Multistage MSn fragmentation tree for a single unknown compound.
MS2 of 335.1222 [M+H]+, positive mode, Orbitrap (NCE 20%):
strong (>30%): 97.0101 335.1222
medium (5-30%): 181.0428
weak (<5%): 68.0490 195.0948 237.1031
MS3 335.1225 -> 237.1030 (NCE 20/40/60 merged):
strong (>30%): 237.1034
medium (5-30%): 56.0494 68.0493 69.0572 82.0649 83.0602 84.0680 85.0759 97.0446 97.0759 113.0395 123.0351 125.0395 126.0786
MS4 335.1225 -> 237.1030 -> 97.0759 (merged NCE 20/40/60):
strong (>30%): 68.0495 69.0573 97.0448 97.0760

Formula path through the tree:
C17H20FN2O2S+ -(C5H6S)-> C12H14FN2O2+ -(C7H5FO2)-> C5H9N2+
- Which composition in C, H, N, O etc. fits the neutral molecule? C17H19FN2O2S
- Top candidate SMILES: O=C(COc1ccc(F)cc1)NC1CCN(Cc2ccsc2)C1
- Which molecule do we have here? 2-(4-fluorophenoxy)-N-{1-[(thiophen-3-yl)methyl]pyrrolidin-3-yl}acetamide
